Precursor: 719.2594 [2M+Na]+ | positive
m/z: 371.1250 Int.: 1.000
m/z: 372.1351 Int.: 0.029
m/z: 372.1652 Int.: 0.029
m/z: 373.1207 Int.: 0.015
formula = C17H21ClN4O2
instrument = Bruker timsTOF Pro 2
collision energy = 20 eV
ccs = 267.9
